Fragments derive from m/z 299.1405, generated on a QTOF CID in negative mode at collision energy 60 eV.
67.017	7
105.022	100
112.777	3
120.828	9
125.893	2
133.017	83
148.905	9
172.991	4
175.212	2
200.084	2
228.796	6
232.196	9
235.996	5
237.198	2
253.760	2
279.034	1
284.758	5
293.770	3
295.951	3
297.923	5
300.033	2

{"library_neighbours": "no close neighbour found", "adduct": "[M-H]-", "candidate_formulas": "C17H20N2O3 (+1.3 ppm), C15H22F2N2S (+2.0 ppm), C17H20F4 (-7.8 ppm); 33 CHNOPSFCl formulas within 10 ppm", "formula": "C17H20N2O3", "fragments": "133.017 C7H3NO2-, 105.022 C6H3NO-", "smiles": "COc1cc(OCC(=O)NC(C2CC2)C2CC2)ccc1C#N"}
